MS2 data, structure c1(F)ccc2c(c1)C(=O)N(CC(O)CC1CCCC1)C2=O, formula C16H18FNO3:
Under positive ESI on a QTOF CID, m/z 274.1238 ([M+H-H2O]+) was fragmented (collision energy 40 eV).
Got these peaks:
{67.0543, 11.9%}  {81.0694, 3.5%}  {95.0296, 2.7%}  {109.1017, 11.3%}  {123.0244, 3.5%}
{148.0195, 24.5%}  {151.0193, 29.6%}  {166.0300, 4.6%}  {178.0303, 100.0%}
